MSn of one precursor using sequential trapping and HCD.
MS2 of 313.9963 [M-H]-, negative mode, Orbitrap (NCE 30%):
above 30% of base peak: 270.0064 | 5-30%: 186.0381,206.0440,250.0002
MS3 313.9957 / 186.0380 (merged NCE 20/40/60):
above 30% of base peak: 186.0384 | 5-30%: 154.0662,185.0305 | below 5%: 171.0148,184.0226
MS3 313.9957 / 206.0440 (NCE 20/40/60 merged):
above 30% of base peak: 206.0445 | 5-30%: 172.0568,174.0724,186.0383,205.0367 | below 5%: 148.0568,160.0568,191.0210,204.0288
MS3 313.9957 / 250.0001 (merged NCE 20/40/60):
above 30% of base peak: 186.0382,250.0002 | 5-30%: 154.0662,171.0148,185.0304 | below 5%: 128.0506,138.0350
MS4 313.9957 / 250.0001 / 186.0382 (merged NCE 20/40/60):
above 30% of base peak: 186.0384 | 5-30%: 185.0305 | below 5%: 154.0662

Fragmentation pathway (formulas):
C12H9FNO4S2-, minus CHFO2 gives C11H8NO2S2-
1. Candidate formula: C12H10FNO4S2
2. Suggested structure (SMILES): Cc1ccc(F)c(NS(=O)(=O)c2ccsc2)c1C(=O)O
